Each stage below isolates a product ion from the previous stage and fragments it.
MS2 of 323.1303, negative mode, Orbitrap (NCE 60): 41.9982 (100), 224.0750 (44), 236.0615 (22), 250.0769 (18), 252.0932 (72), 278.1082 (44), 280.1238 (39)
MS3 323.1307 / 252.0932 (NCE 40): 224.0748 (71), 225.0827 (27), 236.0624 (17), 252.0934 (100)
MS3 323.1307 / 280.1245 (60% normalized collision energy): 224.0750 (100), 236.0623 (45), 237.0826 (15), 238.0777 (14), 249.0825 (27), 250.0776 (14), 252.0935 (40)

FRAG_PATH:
C18H16FN4O-, minus C3H5NO gives C15H11FN3-
C18H16FN4O-, minus CHNO gives C17H15FN3-
Adduct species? [M-H]-. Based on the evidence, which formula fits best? C18H17FN4O. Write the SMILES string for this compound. NC(=O)c1cccc2[nH]c(-c3ccc(C4CCCN4)cc3F)nc12.
